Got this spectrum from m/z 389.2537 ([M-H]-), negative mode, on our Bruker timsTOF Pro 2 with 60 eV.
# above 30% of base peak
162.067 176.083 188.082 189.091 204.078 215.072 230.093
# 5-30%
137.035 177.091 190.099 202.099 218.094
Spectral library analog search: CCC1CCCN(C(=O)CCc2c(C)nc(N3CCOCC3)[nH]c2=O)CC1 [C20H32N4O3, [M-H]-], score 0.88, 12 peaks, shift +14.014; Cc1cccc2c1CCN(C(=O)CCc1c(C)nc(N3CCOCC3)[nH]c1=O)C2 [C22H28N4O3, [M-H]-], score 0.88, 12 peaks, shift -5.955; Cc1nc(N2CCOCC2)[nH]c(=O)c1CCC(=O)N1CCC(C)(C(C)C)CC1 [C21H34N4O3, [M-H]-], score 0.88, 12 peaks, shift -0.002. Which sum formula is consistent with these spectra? C21H34N4O3. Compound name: 6-methyl-5-[3-(3-methyl-3-propylpiperidin-1-yl)-3-oxopropyl]-2-(morpholin-4-yl)-3,4-dihydropyrimidin-4-one. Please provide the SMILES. CCCC1(C)CCCN(C(=O)CCc2c(C)nc(N3CCOCC3)[nH]c2=O)C1.
